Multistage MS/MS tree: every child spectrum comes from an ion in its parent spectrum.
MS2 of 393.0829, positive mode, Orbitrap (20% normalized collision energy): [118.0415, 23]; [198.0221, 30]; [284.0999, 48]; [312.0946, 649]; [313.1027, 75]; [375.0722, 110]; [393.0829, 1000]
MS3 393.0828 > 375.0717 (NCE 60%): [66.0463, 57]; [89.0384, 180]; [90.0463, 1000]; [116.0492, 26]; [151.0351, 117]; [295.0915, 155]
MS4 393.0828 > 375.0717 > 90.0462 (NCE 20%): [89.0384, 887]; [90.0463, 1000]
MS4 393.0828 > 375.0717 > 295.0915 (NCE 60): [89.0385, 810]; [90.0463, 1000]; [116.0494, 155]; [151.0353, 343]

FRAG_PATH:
C17H15F2N4O3S+ -(H2O)-> C17H13F2N4O2S+ -(H2NO2S)-> C17H11F2N3+
{"adduct": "[M+H]+", "formula": "C17H14F2N4O3S", "smiles": "c1(-c2cc(NC(=O)c3ccc(CS(N)(=O)=O)cc3)n[nH]2)cc(F)cc(F)c1"}
